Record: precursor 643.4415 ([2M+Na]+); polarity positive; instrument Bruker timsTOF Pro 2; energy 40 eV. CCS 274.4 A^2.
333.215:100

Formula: C17H30N2O3
